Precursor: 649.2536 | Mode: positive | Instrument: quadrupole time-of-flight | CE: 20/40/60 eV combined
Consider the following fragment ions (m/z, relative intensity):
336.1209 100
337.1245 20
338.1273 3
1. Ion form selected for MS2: [2M+Na]+
2. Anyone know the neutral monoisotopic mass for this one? 313.1314
3. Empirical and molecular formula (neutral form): C18H19NO4
4. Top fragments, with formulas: 336.1209 C18H19NNaO4+
5. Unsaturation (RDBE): 10
